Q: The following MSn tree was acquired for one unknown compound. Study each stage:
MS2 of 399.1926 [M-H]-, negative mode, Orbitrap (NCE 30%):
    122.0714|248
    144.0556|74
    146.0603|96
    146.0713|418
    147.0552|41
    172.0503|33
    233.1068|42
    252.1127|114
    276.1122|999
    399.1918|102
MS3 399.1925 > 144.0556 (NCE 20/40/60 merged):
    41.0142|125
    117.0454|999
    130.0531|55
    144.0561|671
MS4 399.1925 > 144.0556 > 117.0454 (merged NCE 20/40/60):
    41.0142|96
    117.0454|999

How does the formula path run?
C23H23N6O- -(C15H17N3O)-> C8H6N3- -(CHN)-> C7H5N2-
{"formula": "C23H24N6O", "smiles": "Cc1cc(C)nc(NC(Cc2ccccc2)C(=O)NCc2nc3ccccc3[nH]2)n1"}
